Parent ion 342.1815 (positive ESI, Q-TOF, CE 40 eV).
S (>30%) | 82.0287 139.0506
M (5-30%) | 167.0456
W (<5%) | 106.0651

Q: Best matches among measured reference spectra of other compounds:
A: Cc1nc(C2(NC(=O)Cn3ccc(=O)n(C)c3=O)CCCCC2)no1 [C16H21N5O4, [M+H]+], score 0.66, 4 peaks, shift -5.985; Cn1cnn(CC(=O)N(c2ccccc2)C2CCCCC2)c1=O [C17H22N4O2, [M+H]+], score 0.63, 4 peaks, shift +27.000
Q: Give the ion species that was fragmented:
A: [M+H]+
Q: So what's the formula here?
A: C19H23N3O3
Q: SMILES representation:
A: CC(C)C1CCc2ccccc2N1C(=O)Cn1ccc(=O)n(C)c1=O
